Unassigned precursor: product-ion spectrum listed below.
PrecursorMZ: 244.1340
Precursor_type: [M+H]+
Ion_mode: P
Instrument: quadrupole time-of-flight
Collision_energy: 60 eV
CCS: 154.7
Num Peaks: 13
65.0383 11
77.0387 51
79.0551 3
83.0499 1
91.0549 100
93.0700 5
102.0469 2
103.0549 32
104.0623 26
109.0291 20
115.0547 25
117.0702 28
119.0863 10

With [M+H]+ as the ion type, we get M = 244.1340 - 1.0073 = 243.1267.
Of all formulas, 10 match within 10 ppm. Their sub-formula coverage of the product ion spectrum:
C8H17N7S +0.4 ppm, 73%
C12H18FNO3 -1.4 ppm, 72%
C15H17NO2 +3.3 ppm, 100%
C10H18ClN5 +6.8 ppm, 72%
C8H14FN7O +9.6 ppm, 94%
C8H14FN7O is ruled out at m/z 109.0291, a fragment that C15H17NO2 explains as C6H5O2+.
Scoring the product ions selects C15H17NO2 (mass error +3.3 ppm, RDBE 8).
With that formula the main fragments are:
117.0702 C9H9+, loss of C6H9NO2
104.0623 C8H8+, loss of C7H10NO2
103.0549 C8H7+, loss of C7H11NO2
91.0549 C7H7+, loss of C8H11NO2; benzyl/tropylium
77.0387 C6H5+, loss of C9H13NO2; phenyl
Assign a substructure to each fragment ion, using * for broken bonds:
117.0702 *C(C)c1ccccc1C
91.0549 *c1ccccc1C
77.0387 *c1ccccc1*
Which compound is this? 2-methyl-N-[1-(2-methylphenyl)ethyl]furan-3-carboxamide, C15H17NO2, SMILES Cc1ccccc1C(C)NC(=O)c1ccoc1C.
